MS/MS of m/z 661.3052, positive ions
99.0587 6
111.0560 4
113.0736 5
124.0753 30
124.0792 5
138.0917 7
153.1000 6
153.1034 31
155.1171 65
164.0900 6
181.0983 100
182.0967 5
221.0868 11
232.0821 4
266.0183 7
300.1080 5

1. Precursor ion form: [2M+H]+
2. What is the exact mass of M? 330.1492
3. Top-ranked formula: C17H19FN4O2
4. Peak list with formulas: 138.0917 C8H12NO+; 124.0753 C7H10NO+
5. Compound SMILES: CN1CC2C(CCCN2C(=O)NCc2ccc(C#N)c(F)c2)C1=O
6. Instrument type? Bruker timsTOF Pro 2
7. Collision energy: 60 eV
8. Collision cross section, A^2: 237.4
